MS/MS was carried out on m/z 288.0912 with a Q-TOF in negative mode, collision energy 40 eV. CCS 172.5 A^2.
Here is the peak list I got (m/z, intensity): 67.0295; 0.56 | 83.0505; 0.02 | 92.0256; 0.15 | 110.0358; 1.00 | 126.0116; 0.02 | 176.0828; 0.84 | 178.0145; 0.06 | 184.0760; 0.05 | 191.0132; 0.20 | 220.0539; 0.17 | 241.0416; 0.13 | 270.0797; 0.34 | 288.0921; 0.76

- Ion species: [M-H]-
- State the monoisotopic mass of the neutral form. 289.0982
- m/z 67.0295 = C3H3N2-
- Identify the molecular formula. C15H16ClN3O
- Suggested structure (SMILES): c1ccc(C2(NC(=O)c3cc[nH]n3)CCCC2)cc1Cl
